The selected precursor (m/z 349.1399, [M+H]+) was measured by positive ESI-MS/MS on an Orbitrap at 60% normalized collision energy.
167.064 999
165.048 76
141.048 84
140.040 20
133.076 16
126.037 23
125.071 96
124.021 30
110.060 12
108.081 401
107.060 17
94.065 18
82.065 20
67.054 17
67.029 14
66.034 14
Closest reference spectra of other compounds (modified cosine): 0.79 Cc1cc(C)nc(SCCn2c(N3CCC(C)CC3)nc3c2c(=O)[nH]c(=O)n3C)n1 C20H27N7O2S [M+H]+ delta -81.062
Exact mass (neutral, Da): 348.1330
Empirical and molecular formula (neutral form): C18H24N2OS2
Peak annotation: 167.064 C8H11N2S+, 165.048 C8H9N2S+, 141.048 C6H9N2S+
Structure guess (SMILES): Cc1cc(C)nc(SCC[S+]([O-])c2ccc(C(C)(C)C)cc2)n1
